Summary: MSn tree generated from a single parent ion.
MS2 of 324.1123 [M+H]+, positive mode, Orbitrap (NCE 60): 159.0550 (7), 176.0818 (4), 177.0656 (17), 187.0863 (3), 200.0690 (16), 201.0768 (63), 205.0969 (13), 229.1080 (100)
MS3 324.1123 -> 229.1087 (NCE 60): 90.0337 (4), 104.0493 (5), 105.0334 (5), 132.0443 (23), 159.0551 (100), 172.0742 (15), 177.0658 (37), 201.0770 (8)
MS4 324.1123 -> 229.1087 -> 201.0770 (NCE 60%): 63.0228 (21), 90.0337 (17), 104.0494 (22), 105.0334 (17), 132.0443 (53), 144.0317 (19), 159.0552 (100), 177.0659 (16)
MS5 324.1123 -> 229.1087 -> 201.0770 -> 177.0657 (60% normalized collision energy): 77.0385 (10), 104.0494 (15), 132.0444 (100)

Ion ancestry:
C13H18N5O3S+ -(CH5NO2S)-> C12H13N4O+ -(C2H4)-> C10H9N4O+
formula	C13H17N5O3S
smiles	c12cc(OCC)ccc1nc(NC(N)=NS(C)(=O)=O)nc2C
